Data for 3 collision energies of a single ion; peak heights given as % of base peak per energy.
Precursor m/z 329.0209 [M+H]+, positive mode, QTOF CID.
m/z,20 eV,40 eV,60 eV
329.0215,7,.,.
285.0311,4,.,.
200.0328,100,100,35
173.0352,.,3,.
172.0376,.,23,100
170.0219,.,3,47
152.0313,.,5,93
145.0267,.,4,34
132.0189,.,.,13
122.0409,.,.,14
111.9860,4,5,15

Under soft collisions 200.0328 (C9H5F3NO+) leads; under hard collisions 172.0376 (C8H5F3N+) leads.
Main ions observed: 200.0328 C9H5F3NO+, 172.0376 C8H5F3N+, 170.0219 C8H3F3N+. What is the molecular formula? C13H7F3N2O3S. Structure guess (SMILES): O=C(OCc1nc2cc(C(F)(F)F)ccc2o1)c1cscn1.
